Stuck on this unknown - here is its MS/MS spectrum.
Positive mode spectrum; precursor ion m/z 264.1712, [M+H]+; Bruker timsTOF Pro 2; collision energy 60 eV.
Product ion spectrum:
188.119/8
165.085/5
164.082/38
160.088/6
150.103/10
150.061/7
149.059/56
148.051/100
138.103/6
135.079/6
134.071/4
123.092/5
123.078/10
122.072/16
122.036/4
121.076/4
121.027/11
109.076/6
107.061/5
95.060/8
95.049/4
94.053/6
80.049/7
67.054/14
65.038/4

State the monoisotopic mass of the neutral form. 263.1634. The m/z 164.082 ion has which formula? C8H10N3O+. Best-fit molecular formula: C14H21N3O2. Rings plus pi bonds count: 6. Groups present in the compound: amide; methoxy; pyrimidine. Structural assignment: COCC1(C(=O)Nc2cnc(C(C)C)nc2)CCC1.
